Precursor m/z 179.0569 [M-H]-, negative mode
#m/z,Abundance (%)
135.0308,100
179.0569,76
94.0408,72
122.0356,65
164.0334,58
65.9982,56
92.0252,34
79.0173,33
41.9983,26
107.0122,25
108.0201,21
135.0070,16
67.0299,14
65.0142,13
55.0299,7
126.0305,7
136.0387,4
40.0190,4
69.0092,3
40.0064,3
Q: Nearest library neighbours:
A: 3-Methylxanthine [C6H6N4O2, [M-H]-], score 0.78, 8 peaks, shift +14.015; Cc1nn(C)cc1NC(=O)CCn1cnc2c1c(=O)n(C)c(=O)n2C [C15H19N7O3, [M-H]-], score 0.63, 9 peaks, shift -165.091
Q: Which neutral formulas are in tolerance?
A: C7H16OS2 (-0.4 ppm), C7H8N4O2 (-3.0 ppm), C6H12O6 (+4.4 ppm)
Q: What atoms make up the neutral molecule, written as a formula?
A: C7H8N4O2
Q: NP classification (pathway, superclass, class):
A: Alkaloids > Pseudoalkaloids > Purine alkaloids
Q: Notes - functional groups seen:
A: imidazole, pyrimidine
Q: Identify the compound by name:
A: theophylline
Q: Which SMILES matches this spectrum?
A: c1nc2c([nH]1)c(=O)n(C)c(=O)n2C
Q: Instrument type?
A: Orbitrap ID-X, MSn scans merged into one pseudo-MS2
Q: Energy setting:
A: stepped or merged NCE 20/40/45/60
